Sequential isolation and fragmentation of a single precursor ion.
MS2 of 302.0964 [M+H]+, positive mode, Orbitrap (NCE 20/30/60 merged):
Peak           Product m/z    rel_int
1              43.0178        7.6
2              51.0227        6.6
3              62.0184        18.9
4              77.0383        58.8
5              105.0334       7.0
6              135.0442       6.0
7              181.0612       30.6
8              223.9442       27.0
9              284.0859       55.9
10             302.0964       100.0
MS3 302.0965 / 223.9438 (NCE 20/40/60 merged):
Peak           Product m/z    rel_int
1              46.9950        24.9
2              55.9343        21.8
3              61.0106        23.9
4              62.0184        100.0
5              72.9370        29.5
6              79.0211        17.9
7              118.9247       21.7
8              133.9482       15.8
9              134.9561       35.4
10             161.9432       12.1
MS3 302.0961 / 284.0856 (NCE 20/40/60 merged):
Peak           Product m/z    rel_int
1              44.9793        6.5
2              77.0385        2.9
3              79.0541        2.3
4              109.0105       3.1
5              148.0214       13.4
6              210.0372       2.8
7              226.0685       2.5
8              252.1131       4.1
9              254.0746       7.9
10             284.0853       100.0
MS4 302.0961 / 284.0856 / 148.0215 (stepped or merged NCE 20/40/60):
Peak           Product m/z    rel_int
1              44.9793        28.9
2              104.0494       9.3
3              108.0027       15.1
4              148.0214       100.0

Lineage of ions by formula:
C15H16N3O2S+, minus H2O gives C15H14N3OS+, minus C7H8N2O gives C8H6NS+
{"formula": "C15H15N3O2S", "smiles": "CSc1ccccc1NC(=O)c1cc2c(nn1)CCOC2"}
